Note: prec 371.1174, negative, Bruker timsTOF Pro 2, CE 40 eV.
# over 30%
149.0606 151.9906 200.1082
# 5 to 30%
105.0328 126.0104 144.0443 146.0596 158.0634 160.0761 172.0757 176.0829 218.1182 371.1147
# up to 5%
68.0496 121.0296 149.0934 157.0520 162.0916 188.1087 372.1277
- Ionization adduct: [M-H]-
- Exact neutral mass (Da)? 372.1241
- Label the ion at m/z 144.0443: C9H6NO-
- Formula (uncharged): C20H21ClN2O3
- What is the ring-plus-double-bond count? 11
- Substructures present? urea; benzene ring; pyrrolidine; aryl chloride
- Canonical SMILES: C1CCN(C(=O)Nc2cccc(Cl)c2)C1c1ccc2c(c1)OCCCO2
